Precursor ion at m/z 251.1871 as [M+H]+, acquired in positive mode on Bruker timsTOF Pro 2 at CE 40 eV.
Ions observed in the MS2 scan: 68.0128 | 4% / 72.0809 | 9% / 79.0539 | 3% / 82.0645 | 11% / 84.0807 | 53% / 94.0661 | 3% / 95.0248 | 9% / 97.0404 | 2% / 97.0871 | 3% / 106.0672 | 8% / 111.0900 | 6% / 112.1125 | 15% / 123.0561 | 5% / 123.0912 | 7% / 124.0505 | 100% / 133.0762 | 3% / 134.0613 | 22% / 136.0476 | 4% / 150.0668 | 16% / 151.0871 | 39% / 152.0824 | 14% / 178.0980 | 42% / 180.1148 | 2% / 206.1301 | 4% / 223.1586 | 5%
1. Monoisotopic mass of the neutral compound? 250.1794
2. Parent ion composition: C13H23N4O+
3. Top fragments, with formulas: 178.0980 C9H12N3O+, 151.0871 C8H11N2O+, 150.0668 C7H8N3O+, 124.0505 C5H6N3O+, 84.0807 C5H10N+
4. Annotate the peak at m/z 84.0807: C5H10N+
5. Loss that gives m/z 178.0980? C4H11N
6. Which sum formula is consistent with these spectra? C13H22N4O
7. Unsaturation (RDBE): 5
8. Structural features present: tertiary amine, pyrrolidine, pyrimidine
9. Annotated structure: CCOc1cc(N2CCC(N(C)C)C2C)ncn1
10. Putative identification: 1-(6-ethoxypyrimidin-4-yl)-N,N,2-trimethylpyrrolidin-3-amine
